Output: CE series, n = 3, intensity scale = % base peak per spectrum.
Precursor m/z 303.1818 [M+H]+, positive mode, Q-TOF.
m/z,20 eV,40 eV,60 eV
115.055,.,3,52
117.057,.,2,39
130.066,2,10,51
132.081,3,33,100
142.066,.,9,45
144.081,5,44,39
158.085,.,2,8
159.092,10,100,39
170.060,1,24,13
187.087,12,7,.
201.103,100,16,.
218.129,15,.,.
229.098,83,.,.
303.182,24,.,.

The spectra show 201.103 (C12H13N2O+) as the strongest signal at low energy, with 132.081 (C9H10N+) taking its place at high energy.
fragments: 229.098 C13H13N2O2+, 218.129 C12H16N3O+, 201.103 C12H13N2O+, 187.087 C11H11N2O+, 170.060 C11H8NO+, 159.092 C10H11N2+, 144.081 C10H10N+, 142.066 C10H8N+
formula: C16H22N4O2
smiles: CNCCC(=O)NC(Cc1c[nH]c2ccccc12)C(=O)NC
name: (2S)-3-(1H-indol-3-yl)-N-methyl-2-[3-(methylamino)propanamido]propanamide
